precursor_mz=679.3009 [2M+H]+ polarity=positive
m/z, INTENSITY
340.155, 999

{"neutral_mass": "339.1471", "formula": "C20H21NO4", "instrument": "Bruker timsTOF Pro 2", "collision_energy": "20 eV", "ccs": "247.1"}
